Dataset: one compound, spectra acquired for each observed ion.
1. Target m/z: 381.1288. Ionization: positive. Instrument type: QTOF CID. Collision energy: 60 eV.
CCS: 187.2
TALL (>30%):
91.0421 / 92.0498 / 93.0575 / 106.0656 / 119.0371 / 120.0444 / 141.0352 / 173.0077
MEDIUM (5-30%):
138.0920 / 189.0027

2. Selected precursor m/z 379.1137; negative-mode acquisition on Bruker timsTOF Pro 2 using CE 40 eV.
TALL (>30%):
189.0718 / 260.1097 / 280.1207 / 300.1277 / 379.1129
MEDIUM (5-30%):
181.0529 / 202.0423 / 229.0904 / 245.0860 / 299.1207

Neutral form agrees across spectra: 380.1215 from 381.1288 as [M+H]+; 380.1210 from 379.1137 as [M-H]-.
1. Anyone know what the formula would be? C18H21FN2O4S
2. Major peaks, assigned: from the [M+H]+ precursor, 173.0077 C7H6FO2S+; 120.0444 C7H6NO+; 119.0371 C7H5NO+; 92.0498 C6H6N+; 91.0421 C6H5N+
3. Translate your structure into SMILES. CCN(CC)C(=O)c1cccc(NS(=O)(=O)c2ccc(OC)cc2F)c1
